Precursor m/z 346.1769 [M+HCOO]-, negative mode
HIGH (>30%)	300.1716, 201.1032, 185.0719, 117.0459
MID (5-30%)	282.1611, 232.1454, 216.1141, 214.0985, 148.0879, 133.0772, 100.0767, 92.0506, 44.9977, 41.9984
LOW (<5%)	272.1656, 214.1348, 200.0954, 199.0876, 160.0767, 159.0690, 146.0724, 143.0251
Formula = C17H23N3O2
Neutral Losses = CH2O2 (formic acid from the adduct) to 300.1716
Smiles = CCCCC(=O)NN=C(C)c1cccc(NC(=O)C2CC2)c1
Instrument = Orbitrap ID-X, MSn scans merged into one pseudo-MS2
Collision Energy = NCE 15/20/40/60 merged
